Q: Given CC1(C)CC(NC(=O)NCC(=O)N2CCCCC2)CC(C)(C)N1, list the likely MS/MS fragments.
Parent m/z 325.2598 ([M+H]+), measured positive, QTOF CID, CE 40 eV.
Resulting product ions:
BIG PEAKS (>30%): 143.1183; 183.1497. MID-SIZE PEAKS (5-30%): 81.0701; 84.0808; 86.0966; 110.0602; 123.1169; 169.0974.
Collision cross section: 184.5
